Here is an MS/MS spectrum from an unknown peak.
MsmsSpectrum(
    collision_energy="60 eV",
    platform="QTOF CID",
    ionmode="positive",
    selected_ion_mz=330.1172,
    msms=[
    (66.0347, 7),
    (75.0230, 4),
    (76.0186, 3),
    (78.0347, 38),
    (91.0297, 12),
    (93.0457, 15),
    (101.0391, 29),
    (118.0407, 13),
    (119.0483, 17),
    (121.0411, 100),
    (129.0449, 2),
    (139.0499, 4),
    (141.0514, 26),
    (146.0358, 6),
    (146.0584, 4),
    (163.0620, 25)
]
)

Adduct [M+H]+ -> M = 330.1172 - 1.0073 = 329.1099 Da
Elemental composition C16H13F2N5O (+3.4 ppm, RDBE 12), picked from 52 formulas within 10 ppm.
Identify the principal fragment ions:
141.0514 C8H7F2+, loss of C8H7N5O
121.0411 C6H5N2O+, loss of C10H9F2N3
101.0391 C8H5+, loss of C8H9F2N5O
75.0230 C6H3+, loss of C10H11F2N5O
Observed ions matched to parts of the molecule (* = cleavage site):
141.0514 *C(C)c1cc(F)ccc1F
121.0411 *NC(=O)c1ccnc(*)c1
This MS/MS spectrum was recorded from CC(NC(=O)c1ccnc(-n2cncn2)c1)c1cc(F)ccc1F, which has the formula C16H13F2N5O.
